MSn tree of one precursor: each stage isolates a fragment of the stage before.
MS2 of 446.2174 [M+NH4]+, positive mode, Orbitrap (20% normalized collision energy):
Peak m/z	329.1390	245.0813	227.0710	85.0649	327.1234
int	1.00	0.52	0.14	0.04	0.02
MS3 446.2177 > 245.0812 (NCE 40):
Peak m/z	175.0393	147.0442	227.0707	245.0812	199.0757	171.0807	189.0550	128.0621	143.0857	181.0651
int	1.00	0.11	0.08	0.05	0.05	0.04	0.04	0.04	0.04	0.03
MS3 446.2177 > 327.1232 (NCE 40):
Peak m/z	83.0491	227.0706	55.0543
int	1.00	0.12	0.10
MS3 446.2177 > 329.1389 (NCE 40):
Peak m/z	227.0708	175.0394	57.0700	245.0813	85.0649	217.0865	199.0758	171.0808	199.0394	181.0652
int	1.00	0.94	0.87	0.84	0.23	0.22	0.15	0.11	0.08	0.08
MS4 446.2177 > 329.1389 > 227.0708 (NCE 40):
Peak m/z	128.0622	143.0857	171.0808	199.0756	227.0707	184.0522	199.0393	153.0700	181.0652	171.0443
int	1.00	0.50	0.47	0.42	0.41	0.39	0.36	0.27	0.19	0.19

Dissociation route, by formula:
C24H32NO7+ -(C10H19NO3)-> C14H13O4+
C24H32NO7+ -(C5H13NO2)-> C19H19O5+
C24H32NO7+ -(C5H11NO2)-> C19H21O5+ -(C5H10O2)-> C14H11O3+
{"formula": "C24H28O7", "smiles": "CC(C)=CC(=O)OC1c2c(ccc3ccc(=O)oc23)OC(C)(C)C1OC(=O)CC(C)C", "name": "[8,8-dimethyl-10-(3-methylbut-2-enoyloxy)-2-oxo-9,10-dihydropyrano[2,3-f]chromen-9-yl] 3-methylbutanoate"}
